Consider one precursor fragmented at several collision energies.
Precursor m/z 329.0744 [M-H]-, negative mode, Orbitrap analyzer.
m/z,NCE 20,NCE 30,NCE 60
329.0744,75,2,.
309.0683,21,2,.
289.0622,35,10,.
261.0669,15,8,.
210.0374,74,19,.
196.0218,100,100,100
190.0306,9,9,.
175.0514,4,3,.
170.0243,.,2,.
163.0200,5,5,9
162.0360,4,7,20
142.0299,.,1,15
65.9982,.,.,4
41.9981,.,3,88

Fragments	309.0683 C17H10FN2O3-; 289.0622 C17H9N2O3-; 261.0669 C16H9N2O2-; 210.0374 C10H6F2NO2-; 196.0218 C9H4F2NO2-; 162.0360 C9H5FNO-; 142.0299 C9H4NO-; 41.9981 CNO-
Formula	C17H12F2N2O3
Smiles	O=C(CN1C(=O)c2ccccc2C(F)(F)C1=O)Nc1ccccc1
